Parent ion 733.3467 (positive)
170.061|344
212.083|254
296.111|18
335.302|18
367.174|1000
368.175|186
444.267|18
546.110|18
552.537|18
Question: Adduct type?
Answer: [2M+H]+
Question: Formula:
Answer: C20H22N4O3
Question: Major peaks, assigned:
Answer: 170.061 C11H8NO+
Question: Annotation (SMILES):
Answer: Cc1cc(C(=O)N2CCOCC2c2noc(C(C)C)n2)c2ccccc2n1
Question: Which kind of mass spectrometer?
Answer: Bruker timsTOF Pro 2
Question: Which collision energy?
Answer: 60 eV
Question: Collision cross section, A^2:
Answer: 282.2
